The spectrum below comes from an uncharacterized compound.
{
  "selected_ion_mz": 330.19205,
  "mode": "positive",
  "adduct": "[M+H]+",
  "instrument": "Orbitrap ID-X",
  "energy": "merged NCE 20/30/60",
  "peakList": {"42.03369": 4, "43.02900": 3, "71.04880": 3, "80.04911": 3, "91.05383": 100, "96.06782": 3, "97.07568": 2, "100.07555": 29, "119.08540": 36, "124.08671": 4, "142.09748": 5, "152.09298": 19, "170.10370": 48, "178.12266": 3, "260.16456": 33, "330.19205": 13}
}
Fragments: 260.16456 C16H22NO2+; 170.10370 C6H12N5O+; 119.08540 C9H11+; 100.07555 C5H10NO+; 91.05383 C7H7+
Diagnostic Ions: 91.05383 = benzyl/tropylium
Formula: C17H23N5O2
Smiles: CCC(CC(=O)N1CCC(O)(c2nn[nH]n2)CC1)c1ccccc1
